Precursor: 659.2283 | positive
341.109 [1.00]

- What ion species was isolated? [2M+Na]+
- Which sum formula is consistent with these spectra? C14H17F3N2O3
- Instrument: Bruker timsTOF Pro 2
- Energy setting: 60 eV
- CCS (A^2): 242.9
